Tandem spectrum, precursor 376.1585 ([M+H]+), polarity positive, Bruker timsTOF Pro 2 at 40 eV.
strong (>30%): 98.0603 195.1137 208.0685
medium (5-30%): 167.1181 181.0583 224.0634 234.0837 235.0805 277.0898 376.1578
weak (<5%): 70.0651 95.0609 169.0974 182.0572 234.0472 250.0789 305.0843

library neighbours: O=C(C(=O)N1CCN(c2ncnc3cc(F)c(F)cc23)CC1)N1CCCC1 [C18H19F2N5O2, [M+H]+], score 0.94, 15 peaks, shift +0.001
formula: C18H19F2N5O2
fragments: 277.0898 C13H11F2N4O+, 235.0805 C11H9F2N4+, 234.0837 C12H10F2N3+, 208.0685 C10H8F2N3+, 195.1137 C10H15N2O2+, 167.1181 C9H15N2O+, 98.0603 C5H8NO+, 70.0651 C4H8N+
diagnostic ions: 70.0651 = pyrrolinium (proline/pyrrolidine immonium)
smiles: O=C(C(=O)N1CCN(c2ncnc3c(F)c(F)ccc23)CC1)N1CCCC1
